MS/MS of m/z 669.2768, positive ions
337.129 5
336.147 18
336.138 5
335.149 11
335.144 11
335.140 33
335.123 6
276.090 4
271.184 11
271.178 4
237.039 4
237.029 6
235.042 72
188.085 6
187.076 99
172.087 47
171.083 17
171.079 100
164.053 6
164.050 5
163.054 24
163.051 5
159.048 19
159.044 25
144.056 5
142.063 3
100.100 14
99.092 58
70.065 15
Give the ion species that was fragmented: [2M+H]+
Formula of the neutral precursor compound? C17H22N2O3S
What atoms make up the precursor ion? C34H45N4O6S2+
MS2 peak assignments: 235.042 C12H11O3S+, 100.100 C5H12N2+, 99.092 C5H11N2+, 70.065 C4H8N+
Present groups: tertiary amine; sulfonamide; benzene ring; piperazine
Give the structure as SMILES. CCOc1ccc(S(=O)(=O)N2CCN(C)CC2)c2ccccc12
Which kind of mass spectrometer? Bruker timsTOF Pro 2
Which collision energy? 60 eV
Collision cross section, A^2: 258.9
